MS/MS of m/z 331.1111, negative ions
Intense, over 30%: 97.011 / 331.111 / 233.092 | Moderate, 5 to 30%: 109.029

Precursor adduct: [M-H]-. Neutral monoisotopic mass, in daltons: 332.1195. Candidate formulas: C11H21N6O2PS (-0.2 ppm), C18H13FN6 (-0.6 ppm), C15H22FO5P (-1.5 ppm), C17H20N2O3S (-3.3 ppm), C11H19F3N2O6 (-3.4 ppm); 37 CHNOPSFCl formulas within 5 ppm. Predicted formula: C17H20N2O3S. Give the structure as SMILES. O=C(NCC1CCN(C(=O)c2ccoc2)CC1)c1cc(C)cs1. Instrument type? Orbitrap ID-X. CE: 20% (normalized).
